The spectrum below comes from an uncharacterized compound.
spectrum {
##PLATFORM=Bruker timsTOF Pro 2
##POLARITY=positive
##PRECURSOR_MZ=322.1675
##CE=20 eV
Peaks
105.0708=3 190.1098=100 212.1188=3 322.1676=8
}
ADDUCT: [M+H]+
FORMULA: C18H19N5O
SMILES: Cc1cccc(CC(=O)Nc2cc(C)nn2-c2ccc(C)nn2)c1
